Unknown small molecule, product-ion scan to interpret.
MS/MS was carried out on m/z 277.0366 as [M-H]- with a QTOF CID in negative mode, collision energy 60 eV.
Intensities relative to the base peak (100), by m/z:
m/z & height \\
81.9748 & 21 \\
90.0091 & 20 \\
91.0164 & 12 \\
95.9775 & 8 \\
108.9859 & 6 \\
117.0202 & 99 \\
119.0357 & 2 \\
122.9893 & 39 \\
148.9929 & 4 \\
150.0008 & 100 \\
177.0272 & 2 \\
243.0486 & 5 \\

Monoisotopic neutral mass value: 278.0438
Which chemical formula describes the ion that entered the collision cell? C12H7F2N4S-
Give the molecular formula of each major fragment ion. 150.0008 C5H2N4S-; 148.9929 C5HN4S-; 117.0202 C5HN4-
Looking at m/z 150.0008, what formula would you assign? C5H2N4S-
The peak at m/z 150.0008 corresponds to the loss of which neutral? C7H5F2
Formula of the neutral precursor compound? C12H8F2N4S
DBE: 10
Which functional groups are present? thioether; benzene ring; imidazole; pyrimidine; aryl fluoride
Structure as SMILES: Fc1cc(F)cc(CSc2ncnc3[nH]cnc23)c1
